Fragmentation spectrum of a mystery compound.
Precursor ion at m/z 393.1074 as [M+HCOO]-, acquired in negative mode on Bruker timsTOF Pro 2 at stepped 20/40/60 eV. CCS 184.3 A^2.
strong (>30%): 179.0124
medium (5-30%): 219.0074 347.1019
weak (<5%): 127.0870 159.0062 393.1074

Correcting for [M+HCOO]-, the parent compound comes out at 393.1074 - 44.9982 = 348.1092 Da.
Mass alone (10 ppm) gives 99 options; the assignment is C15H16F4N2O3, error -1.5 ppm, RDBE 7.
So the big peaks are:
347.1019 C15H15F4N2O3-, loss of formic acid from the adduct (CH2O2)
219.0074 C9H3F4O2-, loss of C7H14N2O3
179.0124 C7H3F4O-, loss of C9H14N2O4
Product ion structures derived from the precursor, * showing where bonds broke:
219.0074 *C(=O)COc1ccc(F)c(C(F)(F)F)c1
179.0124 *Oc1ccc(F)c(C(F)(F)F)c1
Everything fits 1-{2-[4-fluoro-3-(trifluoromethyl)phenoxy]acetyl}piperidine-3-carboxamide, C15H16F4N2O3, SMILES NC(=O)C1CCCN(C(=O)COc2ccc(F)c(C(F)(F)F)c2)C1.
